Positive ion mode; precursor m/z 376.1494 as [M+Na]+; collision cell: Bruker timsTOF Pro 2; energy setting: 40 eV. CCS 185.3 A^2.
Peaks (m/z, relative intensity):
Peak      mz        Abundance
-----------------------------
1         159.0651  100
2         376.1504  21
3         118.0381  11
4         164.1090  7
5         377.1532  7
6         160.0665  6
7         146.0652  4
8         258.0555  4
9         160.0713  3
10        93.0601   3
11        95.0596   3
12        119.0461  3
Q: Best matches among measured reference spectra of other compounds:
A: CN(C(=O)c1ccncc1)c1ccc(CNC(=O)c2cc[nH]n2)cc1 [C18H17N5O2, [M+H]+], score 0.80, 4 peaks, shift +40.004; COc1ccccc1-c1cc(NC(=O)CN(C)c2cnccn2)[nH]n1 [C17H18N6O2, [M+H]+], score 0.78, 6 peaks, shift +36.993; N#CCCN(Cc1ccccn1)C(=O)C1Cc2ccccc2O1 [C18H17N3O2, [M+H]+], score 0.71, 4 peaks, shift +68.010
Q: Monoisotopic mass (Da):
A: 353.1600
Q: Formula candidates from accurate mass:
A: C17H19N7O2 (+0.4 ppm), C17H27N3OS2 (+1.8 ppm), C14H23ClF3N5 (+2.2 ppm), C16H29ClFNO2S (+2.9 ppm); 51 CHNOPSFCl formulas within 10 ppm
Q: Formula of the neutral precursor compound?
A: C17H19N7O2
Q: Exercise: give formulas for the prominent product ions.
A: 159.0651 C6H8N4Na+; 118.0381 C4H5N3Na+
Q: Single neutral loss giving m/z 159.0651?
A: C11H11N3O2
Q: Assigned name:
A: N-[3-(5-{7-methyl-5H,6H,7H,8H-[1,2,4]triazolo[4,3-a]pyrazin-6-yl}-1,2,4-oxadiazol-3-yl)phenyl]propanamide
Q: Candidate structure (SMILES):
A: c1cc(NC(=O)CC)cc(-c2noc(C3Cn4cnnc4CN3C)n2)c1
